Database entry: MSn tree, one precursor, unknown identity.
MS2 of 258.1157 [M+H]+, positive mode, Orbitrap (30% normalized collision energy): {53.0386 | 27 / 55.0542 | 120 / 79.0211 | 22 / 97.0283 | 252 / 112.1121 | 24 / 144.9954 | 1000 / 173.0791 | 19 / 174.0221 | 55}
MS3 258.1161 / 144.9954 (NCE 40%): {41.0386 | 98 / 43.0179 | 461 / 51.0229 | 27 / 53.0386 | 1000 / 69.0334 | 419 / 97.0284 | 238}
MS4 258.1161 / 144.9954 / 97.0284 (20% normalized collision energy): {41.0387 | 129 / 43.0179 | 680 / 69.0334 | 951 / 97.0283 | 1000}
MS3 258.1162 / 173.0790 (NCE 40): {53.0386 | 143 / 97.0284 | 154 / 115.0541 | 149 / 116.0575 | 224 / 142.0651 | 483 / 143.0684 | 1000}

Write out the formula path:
C12H20NO3S+, minus C7H15N gives C5H5O3S+, minus OS gives C5H5O2+
{"formula": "C12H19NO3S", "name": "3,3-Diethyl-1-(5-methylfuran-2-yl)sulfonylazetidine", "smiles": "CCC1(CC)CN(S(=O)(=O)c2ccc(C)o2)C1"}
